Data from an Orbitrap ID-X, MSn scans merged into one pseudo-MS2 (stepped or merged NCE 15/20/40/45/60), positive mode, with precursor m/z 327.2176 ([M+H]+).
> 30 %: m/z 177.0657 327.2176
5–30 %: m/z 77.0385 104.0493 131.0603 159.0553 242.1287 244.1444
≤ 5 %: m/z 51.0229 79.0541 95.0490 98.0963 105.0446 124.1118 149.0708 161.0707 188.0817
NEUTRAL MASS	326.2107
PRECURSOR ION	C19H27N4O+
FRAGMENTS	244.1444 C14H18N3O+; 242.1287 C14H16N3O+; 159.0553 C9H7N2O+
NEUTRAL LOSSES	C5H11N (piperidine) to 242.1287
FORMULA	C19H26N4O
RDBE	9
GROUPS	amide, tertiary amine, pyridine, piperidine, imidazole
SMILES	c1(C)ccn2cc(C(=O)N3CCC(N4CCCCC4)CC3)nc2c1
